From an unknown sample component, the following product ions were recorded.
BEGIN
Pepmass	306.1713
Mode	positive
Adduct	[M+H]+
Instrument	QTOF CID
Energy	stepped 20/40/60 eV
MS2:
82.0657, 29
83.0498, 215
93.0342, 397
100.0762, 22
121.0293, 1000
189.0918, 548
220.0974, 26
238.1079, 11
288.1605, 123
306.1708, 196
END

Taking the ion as [M+H]+, the neutral mass is 306.1713 - 1.0073 = 305.1640 Da.
Formula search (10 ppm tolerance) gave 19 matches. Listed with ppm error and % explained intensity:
C10H23N7O2S +2.1 ppm, 100%
C17H23NO4 +4.3 ppm, 100%
C11H24N5O3P +7.7 ppm, 58%
C14H25ClFN3O -9.8 ppm, 77%
Coverage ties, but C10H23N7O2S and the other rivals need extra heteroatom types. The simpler C17H23NO4 is right (+4.3 ppm; RDBE 7).
Which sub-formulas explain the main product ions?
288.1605 C17H22NO3+, loss of water (H2O)
189.0918 C12H13O2+, loss of C5H11NO2
121.0293 C7H5O2+, loss of C10H19NO2
93.0342 C6H5O+, loss of C11H19NO3
83.0498 C5H7O+, loss of C12H17NO3
Interpreted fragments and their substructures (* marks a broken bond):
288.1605 *C1(CNC(=O)c2cccc(OCC=C(C)C)c2)CCOC1
189.0918 *C(=O)c1cccc(OCC=C(C)C)c1
121.0293 *Oc1cccc(C(*)=O)c1
93.0342 *Oc1cccc(*)c1
It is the C17H23NO4 compound drawn as CC(C)=CCOc1cccc(C(=O)NCC2(O)CCOC2)c1.
